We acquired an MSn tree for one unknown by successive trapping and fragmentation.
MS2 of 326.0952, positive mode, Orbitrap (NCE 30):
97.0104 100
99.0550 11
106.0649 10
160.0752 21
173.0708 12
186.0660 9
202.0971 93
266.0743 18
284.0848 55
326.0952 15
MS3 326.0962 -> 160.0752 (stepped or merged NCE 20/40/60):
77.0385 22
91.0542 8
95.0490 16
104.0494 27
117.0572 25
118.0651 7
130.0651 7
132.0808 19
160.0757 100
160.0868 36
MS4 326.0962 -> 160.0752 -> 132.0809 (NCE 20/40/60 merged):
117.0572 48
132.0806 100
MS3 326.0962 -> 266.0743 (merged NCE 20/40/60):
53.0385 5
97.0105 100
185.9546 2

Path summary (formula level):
C17H16N3O2S+ -(C7H6N2OS)-> C10H10NO+ -(CO)-> C9H10N+
C17H16N3O2S+ -(C2H4O2)-> C15H12N3S+
{"adduct": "[M+H]+", "formula": "C17H15N3O2S", "smiles": "O=C1CC(c2noc(Cc3cccs3)n2)CN1c1ccccc1"}
